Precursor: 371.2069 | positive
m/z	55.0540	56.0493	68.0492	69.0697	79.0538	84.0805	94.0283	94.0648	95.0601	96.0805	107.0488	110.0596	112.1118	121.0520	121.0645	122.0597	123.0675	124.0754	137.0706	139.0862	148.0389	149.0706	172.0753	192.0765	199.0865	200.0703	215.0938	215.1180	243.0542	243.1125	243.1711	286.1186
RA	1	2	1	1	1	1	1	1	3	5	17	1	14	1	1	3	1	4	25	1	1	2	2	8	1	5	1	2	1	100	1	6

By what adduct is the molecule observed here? [M+H]+
Neutral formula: C20H26N4O3
Looking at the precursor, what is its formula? C20H27N4O3+
Functional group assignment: lactam, phenol, tertiary amine, urea, benzene ring, piperidine
Predicted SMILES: CN1C(=O)NC(c2ccc(O)cc2)C2=C1CN(CCN1CCCCC1)C2=O
Which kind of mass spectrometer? Orbitrap ID-X
Energy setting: 60% (normalized)
